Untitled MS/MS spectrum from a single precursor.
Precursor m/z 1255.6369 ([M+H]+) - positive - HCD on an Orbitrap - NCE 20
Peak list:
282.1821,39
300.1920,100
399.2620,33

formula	C62H86N12O16
smiles	Cc1c2oc3c(C)ccc(C(=O)NC4C(=O)NC(C(C)C)C(=O)N5CCCC5C(=O)N(C)CC(=O)N(C)C(C(C)C)C(=O)OC4C)c3nc-2c(C(=O)NC2C(=O)NC(C(C)C)C(=O)N3CCCC3C(=O)N(C)CC(=O)N(C)C(C(C)C)C(=O)OC2C)c(N)c1=O
name	Actinomycin D
main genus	Streptomyces
